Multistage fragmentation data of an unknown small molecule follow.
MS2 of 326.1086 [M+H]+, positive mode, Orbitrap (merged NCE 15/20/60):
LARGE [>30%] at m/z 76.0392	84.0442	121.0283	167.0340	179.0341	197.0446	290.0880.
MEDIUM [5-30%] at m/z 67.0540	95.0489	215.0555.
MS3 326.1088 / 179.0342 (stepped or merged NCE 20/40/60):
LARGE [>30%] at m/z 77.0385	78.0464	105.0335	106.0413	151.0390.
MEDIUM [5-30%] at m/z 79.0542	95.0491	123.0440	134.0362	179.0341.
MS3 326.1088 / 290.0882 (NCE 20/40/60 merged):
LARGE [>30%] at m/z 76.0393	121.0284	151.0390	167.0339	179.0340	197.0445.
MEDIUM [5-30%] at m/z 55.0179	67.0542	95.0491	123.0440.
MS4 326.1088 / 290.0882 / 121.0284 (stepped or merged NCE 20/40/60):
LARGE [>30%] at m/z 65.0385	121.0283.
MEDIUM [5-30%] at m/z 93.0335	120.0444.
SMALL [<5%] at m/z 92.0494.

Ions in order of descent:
C11H20NO10+, minus H4O2 gives C11H16NO8+
formula: C11H19NO10
smiles: O=C(CO)NC1C(O)CC(O)(C(=O)O)OC1C(O)C(O)CO
name: 3,5-Dideoxy-5-((Hydroxyacetyl)amino)-D-glycero-D-galacto-2-nonulosonic Acid
reported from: Homo sapiens
